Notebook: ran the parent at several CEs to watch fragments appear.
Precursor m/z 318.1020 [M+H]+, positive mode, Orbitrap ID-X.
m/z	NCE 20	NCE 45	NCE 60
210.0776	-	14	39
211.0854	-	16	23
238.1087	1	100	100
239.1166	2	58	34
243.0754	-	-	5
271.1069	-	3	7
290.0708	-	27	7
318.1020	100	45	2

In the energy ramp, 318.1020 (C14H16N5O2S+) starts as the base peak and 238.1087 (C13H12N5+) ends as it.
Question: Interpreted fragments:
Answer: 290.0708 C12H12N5O2S+, 239.1166 C13H13N5+, 238.1087 C13H12N5+, 210.0776 C11H8N5+
Question: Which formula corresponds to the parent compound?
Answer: C14H15N5O2S
Question: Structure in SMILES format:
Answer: N(c1ccc(S(C)(=O)=O)cc1)c1ncnc2c1ncn2CC
